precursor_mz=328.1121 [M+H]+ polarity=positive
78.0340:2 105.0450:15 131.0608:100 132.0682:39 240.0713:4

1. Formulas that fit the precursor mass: C13H20ClF2NO4 (-0.2 ppm), C8H19FN7O2PS (+1.7 ppm), C17H17N3O2S (+2.1 ppm); 58 CHNOPSFCl formulas within 10 ppm
2. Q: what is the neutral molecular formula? C17H17N3O2S
3. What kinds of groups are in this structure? amide, thioether, benzene ring, pyridine, imidazole
4. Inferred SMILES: c1cc(C(=O)NOCC)ccc1SCc1cn2ccccc2n1
5. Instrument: Bruker timsTOF Pro 2
6. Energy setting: 40 eV
7. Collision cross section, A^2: 174.7
